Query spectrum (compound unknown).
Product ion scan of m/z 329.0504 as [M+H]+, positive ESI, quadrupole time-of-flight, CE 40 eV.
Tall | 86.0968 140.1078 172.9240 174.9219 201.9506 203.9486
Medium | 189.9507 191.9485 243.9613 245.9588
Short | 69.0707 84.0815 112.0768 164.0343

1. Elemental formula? C13H17BrN2O3
2. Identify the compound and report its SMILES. O=C(NCCC(=O)N1CCCCC1)c1ccc(Br)o1
